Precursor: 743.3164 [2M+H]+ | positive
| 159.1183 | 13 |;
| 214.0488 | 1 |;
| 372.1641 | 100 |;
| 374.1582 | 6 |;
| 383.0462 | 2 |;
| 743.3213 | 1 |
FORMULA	C21H25NO3S
PRECURSOR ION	C42H51N2O6S2+
FRAGMENTS	372.1641 C21H26NO3S+; 159.1183 C12H15+
SMILES	Cc1ccc(C(=O)NC(C)c2ccc3c(c2)CCCC3)cc1S(C)(=O)=O
INSTRUMENT	Bruker timsTOF Pro 2
COLLISION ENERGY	20 eV
CCS	280.6
